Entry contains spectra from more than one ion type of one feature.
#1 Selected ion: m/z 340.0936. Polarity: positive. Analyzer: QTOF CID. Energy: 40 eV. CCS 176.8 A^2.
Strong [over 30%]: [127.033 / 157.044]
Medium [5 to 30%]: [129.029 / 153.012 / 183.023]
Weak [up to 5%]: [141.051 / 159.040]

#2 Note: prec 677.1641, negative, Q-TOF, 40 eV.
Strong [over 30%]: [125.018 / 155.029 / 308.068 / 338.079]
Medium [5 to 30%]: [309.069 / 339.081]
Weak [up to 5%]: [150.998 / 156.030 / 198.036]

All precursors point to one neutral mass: 339.0863 from 340.0936 as [M+H]+, 339.0857 from 677.1641 as [2M-H]-.
1. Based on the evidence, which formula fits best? C15H15F2N3O2S
2. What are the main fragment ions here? from the [2M-H]- precursor, 308.068 C14H12F2N3OS-, 155.029 C6H7N2OS-, 125.018 C5H5N2S-
3. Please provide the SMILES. O=C(NCCc1cc(F)ccc1F)Nc1nc2c(s1)COCC2
